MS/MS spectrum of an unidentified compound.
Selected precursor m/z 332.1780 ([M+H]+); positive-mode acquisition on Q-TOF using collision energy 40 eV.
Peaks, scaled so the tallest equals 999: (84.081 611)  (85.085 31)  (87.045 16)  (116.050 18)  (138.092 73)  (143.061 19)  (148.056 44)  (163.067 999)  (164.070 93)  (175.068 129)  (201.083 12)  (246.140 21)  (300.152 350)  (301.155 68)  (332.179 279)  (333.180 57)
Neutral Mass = 331.1696
Precursor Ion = C18H23FN3O2+
Fragments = 300.152 C17H19FN3O+; 175.068 C10H8FN2+; 163.067 C9H8FN2+; 148.056 C9H7FN+; 138.092 C8H12NO+; 84.081 C5H10N+
Neutral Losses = CH4O (methanol) to 300.152
Diagnostic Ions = 84.081 = tetrahydropyridinium (piperidine type)
Formula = C18H22FN3O2
Rdbe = 9
Groups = amide, methoxy, aniline nitrogen, benzene ring, pyridine, piperidine, aryl fluoride
Smiles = COCCC(=O)N1CCC(Nc2ccnc3c(F)cccc23)CC1
